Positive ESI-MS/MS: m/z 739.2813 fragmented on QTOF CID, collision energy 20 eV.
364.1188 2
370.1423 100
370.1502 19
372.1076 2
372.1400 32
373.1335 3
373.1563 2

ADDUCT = [2M+H]+
NEUTRAL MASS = 369.1356
FORMULA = C19H20ClN5O
FRAGMENTS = 370.1423 C19H21ClN5O+
RDBE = 12
